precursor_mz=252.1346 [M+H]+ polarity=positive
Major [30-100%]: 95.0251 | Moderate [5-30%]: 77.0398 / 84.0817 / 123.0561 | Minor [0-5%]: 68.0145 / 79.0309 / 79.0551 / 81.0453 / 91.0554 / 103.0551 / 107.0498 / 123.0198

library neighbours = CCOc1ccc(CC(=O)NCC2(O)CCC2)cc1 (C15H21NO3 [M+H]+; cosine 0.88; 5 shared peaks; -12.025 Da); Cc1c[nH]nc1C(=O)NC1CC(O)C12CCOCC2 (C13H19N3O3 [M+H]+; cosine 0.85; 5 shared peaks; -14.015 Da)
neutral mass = 251.1270
candidate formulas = C12H17N3O3 (+1.3 ppm), C9H18FN3O4 (-3.2 ppm), C10H22NO4P (-5.3 ppm), C10H14FN7 (-8.6 ppm); 9 CHNOPSFCl formulas within 10 ppm
formula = C12H17N3O3
smiles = CCOc1cnc(C(=O)N2CCCC2CO)cn1
instrument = Bruker timsTOF Pro 2
collision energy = 60 eV
ccs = 156.7
